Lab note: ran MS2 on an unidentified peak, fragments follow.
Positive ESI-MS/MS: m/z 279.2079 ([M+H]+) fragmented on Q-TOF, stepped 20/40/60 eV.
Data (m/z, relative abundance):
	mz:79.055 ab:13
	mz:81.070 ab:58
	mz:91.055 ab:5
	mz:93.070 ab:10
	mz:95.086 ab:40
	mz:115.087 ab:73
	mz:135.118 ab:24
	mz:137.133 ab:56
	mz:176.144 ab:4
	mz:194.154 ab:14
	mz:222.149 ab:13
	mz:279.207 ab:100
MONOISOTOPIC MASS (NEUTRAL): 278.1994
What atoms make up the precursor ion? C16H27N2O2+
Label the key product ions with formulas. 222.149 C13H20NO2+, 194.154 C12H20NO+, 137.133 C10H17+, 135.118 C10H15+, 115.087 C5H11N2O+, 95.086 C7H11+, 81.070 C6H9+, 79.055 C6H7+
Assign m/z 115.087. C5H11N2O+
The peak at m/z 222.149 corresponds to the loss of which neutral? C3H7N
Determine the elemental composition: C16H26N2O2
RDBE: 5
Contained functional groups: amide, lactam
Tentative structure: CCN1CN(C(=O)C2CCC3CCCCC3C2)CC1=O
